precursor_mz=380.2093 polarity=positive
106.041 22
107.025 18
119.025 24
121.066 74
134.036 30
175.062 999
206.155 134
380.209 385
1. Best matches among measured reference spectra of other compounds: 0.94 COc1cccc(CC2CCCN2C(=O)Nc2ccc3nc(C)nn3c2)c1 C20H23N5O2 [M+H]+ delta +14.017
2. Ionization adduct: [M+H]+
3. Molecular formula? C21H25N5O2
4. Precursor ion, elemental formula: C21H26N5O2+
5. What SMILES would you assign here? n1c(C)nc2ccc(NC(=O)N3CCCCCC3c3ccc(OC)cc3)cn12
6. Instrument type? Bruker timsTOF Pro 2
7. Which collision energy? stepped 20/40/60 eV
8. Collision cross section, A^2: 199.3
